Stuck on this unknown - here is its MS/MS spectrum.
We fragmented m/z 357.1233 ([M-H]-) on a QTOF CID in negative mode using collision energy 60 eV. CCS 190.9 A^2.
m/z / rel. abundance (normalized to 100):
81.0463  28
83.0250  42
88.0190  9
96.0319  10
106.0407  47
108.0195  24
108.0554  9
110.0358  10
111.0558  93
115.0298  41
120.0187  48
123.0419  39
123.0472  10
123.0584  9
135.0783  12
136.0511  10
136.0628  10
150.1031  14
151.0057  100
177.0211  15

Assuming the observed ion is [M-H]-, M is 357.1233 + 1.0073 = 358.1306 Da.
Mass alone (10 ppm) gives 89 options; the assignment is C17H19ClN6O, error -0.9 ppm, RDBE 11.
Product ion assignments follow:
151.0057 C7H4ClN2-, loss of C10H14N4O
150.1031 C8H12N3-, loss of C9H6ClN3O
136.0511 C6H6N3O-, loss of C11H12ClN3
120.0187 C5H2N3O-, loss of C12H16ClN3
115.0298 C7H3N2-, loss of C10H15ClN4O
111.0558 C5H7N2O-, loss of C12H11ClN4
108.0195 C4H2N3O-, loss of C13H16ClN3
106.0407 C5H4N3-, loss of C12H14ClN3O
81.0463 C4H5N2-, loss of C13H13ClN4O
Solution: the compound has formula C17H19ClN6O and SMILES CN(Cc1cc(=O)[nH]c(N)n1)C1CCN(c2cc(Cl)ccc2C#N)C1.
